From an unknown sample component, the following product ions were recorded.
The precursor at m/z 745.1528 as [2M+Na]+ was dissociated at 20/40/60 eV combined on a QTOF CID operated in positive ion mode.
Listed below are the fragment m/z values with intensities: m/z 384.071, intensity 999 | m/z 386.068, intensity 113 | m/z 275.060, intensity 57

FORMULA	C18H19NO3S2
SMILES	O=C(NC1CCS(=O)(=O)C1)C(Sc1ccccc1)c1ccccc1
